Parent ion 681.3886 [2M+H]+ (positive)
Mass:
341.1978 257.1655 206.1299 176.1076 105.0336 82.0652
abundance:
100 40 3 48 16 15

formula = C19H24N4O2
diagnostic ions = 105.0336 = benzoyl
rdbe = 10
groups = amide, tertiary amine, benzene ring, piperidine, pyrrolidine
smiles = Cc1nnc(CN2C3CCC2CC(N(C)C(=O)c2ccccc2)C3)o1
instrument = Bruker timsTOF Pro 2
collision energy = 20/40/60 eV combined
ccs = 260.8
